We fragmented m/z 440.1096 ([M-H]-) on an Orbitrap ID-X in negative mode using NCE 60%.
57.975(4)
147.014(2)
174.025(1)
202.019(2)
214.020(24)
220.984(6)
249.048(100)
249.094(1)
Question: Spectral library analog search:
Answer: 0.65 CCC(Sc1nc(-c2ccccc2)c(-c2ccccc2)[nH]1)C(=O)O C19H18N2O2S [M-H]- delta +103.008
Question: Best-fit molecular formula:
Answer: C22H23N3O3S2
Question: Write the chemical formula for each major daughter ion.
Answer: 220.984 C9H5N2OS2-; 214.020 C11H6N2OS-; 57.975 CNS-
Question: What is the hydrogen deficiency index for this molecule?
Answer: 13
Question: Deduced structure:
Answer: O=C(CSc1nc(-c2ccccc2)[nH]c1S(=O)(=O)c1ccccc1)N1CCCCC1
